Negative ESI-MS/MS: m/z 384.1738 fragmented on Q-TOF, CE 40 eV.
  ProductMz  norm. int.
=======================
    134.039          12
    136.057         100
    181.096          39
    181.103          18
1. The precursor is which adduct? [M+HCOO]-
2. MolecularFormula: C17H23F2N3O2
3. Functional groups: amide; tertiary amine; benzene ring; aryl fluoride
4. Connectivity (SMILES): NC(=O)CN(CC(=O)NCCc1c(F)cccc1F)C1CCCC1
5. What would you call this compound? 2-[(carbamoylmethyl)(cyclopentyl)amino]-N-[2-(2,6-difluorophenyl)ethyl]acetamide
